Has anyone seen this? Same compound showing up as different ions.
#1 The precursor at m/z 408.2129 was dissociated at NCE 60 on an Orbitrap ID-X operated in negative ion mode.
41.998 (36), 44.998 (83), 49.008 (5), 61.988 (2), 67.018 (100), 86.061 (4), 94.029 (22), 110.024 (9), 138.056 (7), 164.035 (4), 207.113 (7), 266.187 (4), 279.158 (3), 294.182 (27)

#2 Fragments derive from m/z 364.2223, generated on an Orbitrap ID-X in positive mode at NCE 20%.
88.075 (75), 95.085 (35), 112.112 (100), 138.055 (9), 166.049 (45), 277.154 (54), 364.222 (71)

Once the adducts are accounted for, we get 363.2147 from 408.2129 as [M+HCOO]-, 363.2150 from 364.2223 as [M+H]+.
What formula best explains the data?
C19H29N3O4
Fragmentation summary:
from the [M+HCOO]- precursor, 294.182 C15H24N3O3-; 110.024 C5H4NO2-; 94.029 C5H4NO-; 67.018 C4H3O-; 41.998 CNO-
Report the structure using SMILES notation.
c1cocc1C(=O)NC(C)C(=O)NCC1(N2CCOCC2)CCCCC1
